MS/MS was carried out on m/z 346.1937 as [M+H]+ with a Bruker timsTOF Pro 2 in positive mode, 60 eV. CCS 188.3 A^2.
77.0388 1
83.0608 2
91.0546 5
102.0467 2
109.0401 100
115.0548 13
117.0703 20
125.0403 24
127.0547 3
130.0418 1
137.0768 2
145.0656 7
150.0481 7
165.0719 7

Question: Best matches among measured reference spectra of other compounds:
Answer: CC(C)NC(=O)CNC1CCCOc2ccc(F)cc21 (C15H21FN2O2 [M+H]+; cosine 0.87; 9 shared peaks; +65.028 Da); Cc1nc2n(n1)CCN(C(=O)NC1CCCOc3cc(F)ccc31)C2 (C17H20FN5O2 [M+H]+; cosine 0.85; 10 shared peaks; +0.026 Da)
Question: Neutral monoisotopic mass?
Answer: 345.1853
Question: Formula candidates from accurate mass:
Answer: C16H25F2N3O3 (+0.1 ppm), C19H24FN3O2 (+3.4 ppm), C11H29ClFN7S (-3.9 ppm), C11H28FN5O4S (+5.3 ppm); 38 CHNOPSFCl formulas within 10 ppm
Question: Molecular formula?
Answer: C19H24FN3O2
Question: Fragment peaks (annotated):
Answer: 165.0719 C10H10FO+, 125.0403 C7H6FO+, 117.0703 C9H9+, 115.0548 C9H7+, 109.0401 C5H5N2O+, 91.0546 C7H7+
Question: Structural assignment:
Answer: Cc1cc(C(=O)NC2CCCOc3c(F)cccc32)nn1C(C)(C)C
